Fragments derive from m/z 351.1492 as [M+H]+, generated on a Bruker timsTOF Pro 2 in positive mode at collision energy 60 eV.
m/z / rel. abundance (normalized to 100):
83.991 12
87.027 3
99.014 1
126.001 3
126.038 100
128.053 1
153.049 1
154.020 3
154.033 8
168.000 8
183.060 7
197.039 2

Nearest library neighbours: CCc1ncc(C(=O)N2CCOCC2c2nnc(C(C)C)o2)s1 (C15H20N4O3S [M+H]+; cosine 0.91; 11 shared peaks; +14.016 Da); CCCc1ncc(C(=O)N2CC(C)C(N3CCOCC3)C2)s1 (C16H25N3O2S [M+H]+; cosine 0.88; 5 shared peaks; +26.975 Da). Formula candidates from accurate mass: C24H18N2O (0.0 ppm), C16H22N4O3S (+1.9 ppm), C15H24ClF5O (-4.7 ppm), C8H21ClF2N8O3 (+7.4 ppm), C13H26N4O3S2 (-7.7 ppm); 72 CHNOPSFCl formulas within 10 ppm. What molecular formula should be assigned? C16H22N4O3S. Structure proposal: CCCc1ncc(C(=O)N2CCOCC2c2nnc(C(C)C)o2)s1. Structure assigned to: 3-[5-(propan-2-yl)-1,3,4-oxadiazol-2-yl]-4-(2-propyl-1,3-thiazole-5-carbonyl)morpholine.
